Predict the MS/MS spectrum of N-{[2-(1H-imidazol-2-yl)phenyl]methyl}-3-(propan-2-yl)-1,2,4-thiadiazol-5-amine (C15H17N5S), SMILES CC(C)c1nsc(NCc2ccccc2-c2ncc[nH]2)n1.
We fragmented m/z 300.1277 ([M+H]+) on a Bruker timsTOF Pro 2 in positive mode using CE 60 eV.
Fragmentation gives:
157.076 93 | 156.069 100 | 155.061 11 | 130.066 57 | 129.055 8 | 116.050 82 |
103.055 24 | 89.039 15
